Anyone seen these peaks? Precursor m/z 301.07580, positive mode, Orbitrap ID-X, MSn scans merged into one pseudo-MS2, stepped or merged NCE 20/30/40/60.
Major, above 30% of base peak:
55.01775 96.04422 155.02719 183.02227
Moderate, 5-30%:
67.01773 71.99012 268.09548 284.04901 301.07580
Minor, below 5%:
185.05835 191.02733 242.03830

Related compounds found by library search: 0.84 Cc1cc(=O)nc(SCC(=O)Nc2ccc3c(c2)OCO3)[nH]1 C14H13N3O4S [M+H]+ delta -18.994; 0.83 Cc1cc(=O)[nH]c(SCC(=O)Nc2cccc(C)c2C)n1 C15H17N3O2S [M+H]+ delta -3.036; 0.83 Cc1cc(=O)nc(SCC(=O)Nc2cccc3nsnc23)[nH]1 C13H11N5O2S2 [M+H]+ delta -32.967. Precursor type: [M+H]+. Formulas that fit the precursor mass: C10H15ClF2N2O4 (-1.1 ppm), C8H11F3N4O5 (+1.2 ppm), C14H12N4O2S (+1.4 ppm), C11H13FN4O3S (-2.4 ppm), C12H14FN2O4P (+3.3 ppm); 25 CHNOPSFCl formulas within 5 ppm. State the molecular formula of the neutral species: C14H12N4O2S. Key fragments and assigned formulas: 284.04901 C14H10N3O2S+, 242.03830 C12H8N3OS+, 191.02733 C9H7N2OS+, 183.02227 C7H7N2O2S+, 155.02719 C6H7N2OS+, 71.99012 C2H2NS+. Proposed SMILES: Cc1cc(=O)nc(SCC(=O)Nc2ccccc2C#N)[nH]1.
